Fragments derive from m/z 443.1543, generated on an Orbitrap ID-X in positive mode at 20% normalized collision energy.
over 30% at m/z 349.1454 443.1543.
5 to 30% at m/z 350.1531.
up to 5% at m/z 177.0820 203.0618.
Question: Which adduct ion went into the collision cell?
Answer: [M+H]+
Question: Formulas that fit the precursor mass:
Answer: C22H23FN4O3S (-1.1 ppm), C19H30ClF2O5P (-3.9 ppm), C18H25ClFN6O2P (+4.8 ppm); 124 CHNOPSFCl formulas within 5 ppm
Question: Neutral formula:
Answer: C22H23FN4O3S
Question: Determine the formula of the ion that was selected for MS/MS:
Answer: C22H24FN4O3S+
Question: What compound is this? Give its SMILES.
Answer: CCS(=O)(=O)N1CCCc2cc(NC(=O)c3cc(-c4ccc(F)cc4)nn3C)ccc21
